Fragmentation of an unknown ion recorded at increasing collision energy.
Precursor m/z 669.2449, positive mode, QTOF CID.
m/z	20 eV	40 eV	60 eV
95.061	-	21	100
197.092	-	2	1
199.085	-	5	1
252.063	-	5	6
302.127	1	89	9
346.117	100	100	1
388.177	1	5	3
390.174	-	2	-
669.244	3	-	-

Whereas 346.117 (C18H17N3NaO3+) is the most intense fragment under gentle conditions, 95.061 (C5H7N2+) prevails under harsh ones.
{"adduct": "[2M+Na]+", "fragments": "346.117 C18H17N3NaO3+, 302.127 C17H17N3NaO+, 95.061 C5H7N2+", "formula": "C18H17N3O3", "name": "(1-methyl-1H-pyrazol-4-yl)methyl 5-cyclopropyl-2-phenyl-1,3-oxazole-4-carboxylate", "smiles": "Cn1cc(COC(=O)c2nc(-c3ccccc3)oc2C2CC2)cn1"}
